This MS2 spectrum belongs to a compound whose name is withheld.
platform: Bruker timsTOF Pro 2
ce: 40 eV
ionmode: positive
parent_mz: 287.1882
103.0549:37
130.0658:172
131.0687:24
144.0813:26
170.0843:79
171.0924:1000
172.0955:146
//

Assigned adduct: [M+H]+. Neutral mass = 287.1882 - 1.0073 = 286.1809 Da.
With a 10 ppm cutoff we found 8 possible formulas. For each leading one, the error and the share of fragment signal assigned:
C13H23FN4O2 +1.5 ppm, 10%
C16H22N4O +5.5 ppm, 89%
C16H30S2 +7.1 ppm, 0%
On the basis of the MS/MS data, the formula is C16H22N4O (+5.5 ppm; 8 rings and double bonds).
Breaking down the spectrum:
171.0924 C11H11N2+, loss of C5H12N2O
170.0843 C11H10N2+, loss of C5H13N2O
Assign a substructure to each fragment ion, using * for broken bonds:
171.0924 *C(c1ccccc1)c1nccn1C
170.0843 *C(c1ccccc1)c1nccn1C
Confirmed: c1(C(NC(=O)NCC(C)C)c2ccccc2)nccn1C (C16H22N4O).
